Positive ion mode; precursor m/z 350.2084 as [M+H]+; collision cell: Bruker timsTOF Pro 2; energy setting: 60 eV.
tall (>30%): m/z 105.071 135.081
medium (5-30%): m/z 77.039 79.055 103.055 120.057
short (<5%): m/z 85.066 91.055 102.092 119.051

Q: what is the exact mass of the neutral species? 349.2002
Give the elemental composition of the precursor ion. C18H28N3O4+
Annotate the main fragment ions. 135.081 C9H11O+, 120.057 C6H6N3+, 105.071 C8H9+, 103.055 C8H7+, 91.055 C7H7+, 85.066 C5H9O+, 79.055 C6H7+, 77.039 C6H5+
Note: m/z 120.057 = C6H6N3+
Proposed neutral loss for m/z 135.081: C9H17N3O3
Do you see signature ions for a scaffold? 91.055 = benzyl/tropylium; 77.039 = phenyl
Give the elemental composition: C18H27N3O4
Note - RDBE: 7
Anyone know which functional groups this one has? amide; methoxy; urea; benzene ring
Please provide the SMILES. COc1ccc(CCNC(=O)C(C)NC(=O)NCC2CCCO2)cc1
